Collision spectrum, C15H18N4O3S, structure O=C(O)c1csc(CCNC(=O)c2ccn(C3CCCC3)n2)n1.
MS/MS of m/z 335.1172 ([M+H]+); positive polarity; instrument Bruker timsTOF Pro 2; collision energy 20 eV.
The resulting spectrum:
{"x": [138.0015, 156.0120, 163.0874, 180.1138, 273.1177, 288.0801, 317.1074, 335.1177],
 "height": [22, 77, 94, 100, 8, 6, 27, 87]}
CCS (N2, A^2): 182.8
